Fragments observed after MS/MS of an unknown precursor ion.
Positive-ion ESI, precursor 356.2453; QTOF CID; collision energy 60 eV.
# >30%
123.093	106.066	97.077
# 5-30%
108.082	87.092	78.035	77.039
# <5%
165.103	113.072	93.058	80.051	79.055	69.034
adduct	[M+H]+
formula	C20H29N5O
smiles	c1(C)cc(C)nn1C(C)CC(=O)N1CCN(C(C)c2cccnc2)CC1
